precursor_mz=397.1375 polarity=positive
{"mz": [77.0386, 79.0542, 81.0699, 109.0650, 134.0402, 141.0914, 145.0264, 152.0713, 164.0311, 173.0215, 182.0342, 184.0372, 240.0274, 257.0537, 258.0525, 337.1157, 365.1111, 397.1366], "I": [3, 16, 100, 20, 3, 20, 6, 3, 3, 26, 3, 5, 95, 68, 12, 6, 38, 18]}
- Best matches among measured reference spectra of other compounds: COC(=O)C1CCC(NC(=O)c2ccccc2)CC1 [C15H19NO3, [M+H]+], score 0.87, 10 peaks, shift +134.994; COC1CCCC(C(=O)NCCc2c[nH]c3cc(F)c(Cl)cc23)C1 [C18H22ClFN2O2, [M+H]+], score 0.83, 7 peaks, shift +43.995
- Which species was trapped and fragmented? [M+H]+
- Candidate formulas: C19H19F3N2O4 (+1.3 ppm), C12H16F4N8O3 (+5.2 ppm), C14H26ClN4O5P (-6.8 ppm); 169 CHNOPSFCl formulas within 10 ppm
- Molecular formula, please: C19H19F3N2O4
- Major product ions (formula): 365.1111 C18H16F3N2O3+; 337.1157 C17H16F3N2O2+; 257.0537 C11H8F3N2O2+; 240.0274 C11H5F3NO2+; 141.0914 C8H13O2+; 109.0650 C7H9O+; 81.0699 C6H9+; 79.0542 C6H7+
- Diagnostic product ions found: 77.0386 = phenyl
- Canonical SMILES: COC(=O)C1CCC(NC(=O)c2cc(-c3ccccc3C(F)(F)F)on2)CC1
- Instrument: Bruker timsTOF Pro 2
- Which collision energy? 20/40/60 eV combined
- CCS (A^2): 188.3
